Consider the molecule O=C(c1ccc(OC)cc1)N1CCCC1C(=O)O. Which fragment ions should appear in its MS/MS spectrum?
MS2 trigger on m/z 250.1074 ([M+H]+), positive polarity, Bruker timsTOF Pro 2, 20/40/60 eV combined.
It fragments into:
77.039	25
92.026	13
107.050	11
135.045	100
